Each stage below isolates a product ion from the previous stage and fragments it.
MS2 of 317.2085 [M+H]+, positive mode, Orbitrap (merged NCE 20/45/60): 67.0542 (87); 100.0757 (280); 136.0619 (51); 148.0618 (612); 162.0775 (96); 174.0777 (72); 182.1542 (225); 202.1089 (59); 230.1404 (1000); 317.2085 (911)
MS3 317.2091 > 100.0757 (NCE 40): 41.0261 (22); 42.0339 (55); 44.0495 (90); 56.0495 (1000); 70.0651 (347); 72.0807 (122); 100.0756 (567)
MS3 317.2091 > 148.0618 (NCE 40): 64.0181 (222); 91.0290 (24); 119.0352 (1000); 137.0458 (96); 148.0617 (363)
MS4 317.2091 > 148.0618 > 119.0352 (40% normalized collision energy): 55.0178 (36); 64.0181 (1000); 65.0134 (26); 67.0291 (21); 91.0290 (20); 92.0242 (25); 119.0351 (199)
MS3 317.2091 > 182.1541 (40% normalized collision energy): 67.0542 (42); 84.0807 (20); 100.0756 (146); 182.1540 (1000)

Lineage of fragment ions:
C16H25N6O+ -(C11H15N5)-> C5H10NO+
C16H25N6O+ -(C10H19NO)-> C6H6N5+ -(CH3N)-> C5H3N4+
C16H25N6O+ -(C5H5N5)-> C11H20NO+
Composition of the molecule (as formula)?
C16H24N6O
Tentative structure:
c1nc(N2CCC(CCN3CCOCC3)CC2)c2cn[nH]c2n1
